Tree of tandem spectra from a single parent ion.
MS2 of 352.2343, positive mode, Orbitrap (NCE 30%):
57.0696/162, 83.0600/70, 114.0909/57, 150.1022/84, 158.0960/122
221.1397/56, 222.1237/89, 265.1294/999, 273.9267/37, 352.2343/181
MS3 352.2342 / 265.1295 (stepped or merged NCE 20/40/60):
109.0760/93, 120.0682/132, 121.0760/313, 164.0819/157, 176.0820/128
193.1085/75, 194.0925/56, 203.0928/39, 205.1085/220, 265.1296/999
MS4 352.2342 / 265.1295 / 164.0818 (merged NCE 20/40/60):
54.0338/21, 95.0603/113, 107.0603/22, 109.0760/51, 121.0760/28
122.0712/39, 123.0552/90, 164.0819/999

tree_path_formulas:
C17H30N5O3+, minus C5H13N gives C12H17N4O3+, minus C4H7NO2 gives C8H10N3O+
Adduct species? [M+H]+
Composition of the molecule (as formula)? C17H29N5O3
Tentative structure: C1C(c2nccn2C)C(NC(=O)COC)CN1C(=O)N(C)CC(C)C
